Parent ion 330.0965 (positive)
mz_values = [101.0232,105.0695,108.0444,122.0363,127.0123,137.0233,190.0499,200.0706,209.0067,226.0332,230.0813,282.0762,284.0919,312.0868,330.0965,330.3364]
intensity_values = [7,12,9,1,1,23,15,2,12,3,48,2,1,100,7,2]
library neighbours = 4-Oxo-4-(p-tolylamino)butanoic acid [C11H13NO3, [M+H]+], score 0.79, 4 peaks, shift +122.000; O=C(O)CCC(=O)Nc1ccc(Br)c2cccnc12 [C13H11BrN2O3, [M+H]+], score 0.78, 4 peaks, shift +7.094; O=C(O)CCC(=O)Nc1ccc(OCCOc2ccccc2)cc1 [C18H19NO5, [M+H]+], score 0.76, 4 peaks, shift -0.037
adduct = [M+H]+
formula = C17H15NO6
fragments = 312.0868 C17H14NO5+, 230.0813 C13H12NO3+, 190.0499 C10H8NO3+, 137.0233 C7H5O3+, 108.0444 C6H6NO+
rdbe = 11
smiles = O=C(O)CCC(=O)Nc1ccc(Oc2ccc3c(c2)OCO3)cc1
instrument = Orbitrap ID-X
collision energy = 20% (normalized)
